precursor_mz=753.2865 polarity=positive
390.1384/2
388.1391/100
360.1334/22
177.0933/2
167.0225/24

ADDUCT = [2M+Na]+
FORMULA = C19H19N5O3
SMILES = COc1cc2c(cc1OC)CN(C(=O)c1ccccc1-n1cnnn1)CC2
INSTRUMENT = Bruker timsTOF Pro 2
COLLISION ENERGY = 40 eV
CCS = 260.9
